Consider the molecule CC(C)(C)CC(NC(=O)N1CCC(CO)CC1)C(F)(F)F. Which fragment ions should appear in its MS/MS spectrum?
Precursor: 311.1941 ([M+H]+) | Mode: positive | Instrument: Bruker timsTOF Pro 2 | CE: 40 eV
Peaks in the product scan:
116.1075: 100
98.0967: 46
81.0705: 5
291.1882: 5
79.0548: 2
CCS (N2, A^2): 170.6
